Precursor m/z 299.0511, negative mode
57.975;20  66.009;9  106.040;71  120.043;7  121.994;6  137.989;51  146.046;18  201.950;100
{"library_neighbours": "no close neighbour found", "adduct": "[M-H]-", "formula": "C13H9FN6S", "instrument": "Orbitrap ID-X", "collision_energy": "NCE 60%"}
